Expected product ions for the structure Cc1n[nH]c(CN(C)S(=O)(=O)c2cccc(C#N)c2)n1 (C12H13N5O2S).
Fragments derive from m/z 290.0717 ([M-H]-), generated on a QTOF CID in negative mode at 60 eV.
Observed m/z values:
strong (>30%): 102.035 [C7H4N-]
medium (5-30%): 93.998 [CH4NO2S-] 115.030 116.038 118.030 120.999 [C6H3NS-] 129.045 131.061
Ion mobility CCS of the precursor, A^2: 160.1
